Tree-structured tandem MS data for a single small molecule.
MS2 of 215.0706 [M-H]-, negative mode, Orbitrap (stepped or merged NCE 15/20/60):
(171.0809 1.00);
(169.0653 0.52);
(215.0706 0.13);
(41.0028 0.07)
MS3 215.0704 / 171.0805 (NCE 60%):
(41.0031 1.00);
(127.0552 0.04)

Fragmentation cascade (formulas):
C13H11O3-, minus CO2 gives C12H11O-
Question: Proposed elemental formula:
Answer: C13H12O3
Question: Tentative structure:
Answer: CC(O)(C(=O)O)c1cccc2ccccc12
